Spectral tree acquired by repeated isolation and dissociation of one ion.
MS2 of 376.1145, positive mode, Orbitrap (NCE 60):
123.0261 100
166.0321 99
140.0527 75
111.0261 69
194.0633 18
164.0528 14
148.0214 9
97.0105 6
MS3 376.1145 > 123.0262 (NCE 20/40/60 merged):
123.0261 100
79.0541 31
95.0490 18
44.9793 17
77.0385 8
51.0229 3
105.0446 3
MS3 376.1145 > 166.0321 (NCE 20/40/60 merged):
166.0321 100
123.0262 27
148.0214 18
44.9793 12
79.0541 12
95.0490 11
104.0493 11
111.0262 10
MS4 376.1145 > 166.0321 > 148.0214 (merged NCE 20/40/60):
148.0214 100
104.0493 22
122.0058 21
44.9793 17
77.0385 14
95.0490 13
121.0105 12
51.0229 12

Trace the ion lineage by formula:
C18H22N3O2S2+ -(C11H15N3O2S)-> C7H7S+
C18H22N3O2S2+ -(C10H14N2OS)-> C8H8NOS+ -(H2O)-> C8H6NS+
What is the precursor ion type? [M+H]+. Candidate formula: C18H21N3O2S2. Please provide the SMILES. O=C(CCNC(=O)N1CCc2sccc2C1)N1CCc2sccc2C1.
